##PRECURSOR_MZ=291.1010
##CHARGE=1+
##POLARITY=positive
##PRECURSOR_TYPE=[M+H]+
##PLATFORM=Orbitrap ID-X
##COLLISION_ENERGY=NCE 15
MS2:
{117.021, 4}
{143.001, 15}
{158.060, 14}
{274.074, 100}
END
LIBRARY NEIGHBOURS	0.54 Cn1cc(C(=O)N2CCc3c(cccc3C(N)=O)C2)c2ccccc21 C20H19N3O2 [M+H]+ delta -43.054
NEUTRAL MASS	290.0934
FORMULA	C14H15ClN4O
SMILES	c12ccccc1C(N)C(NC(=O)c1c(Cl)cnn1C)C2
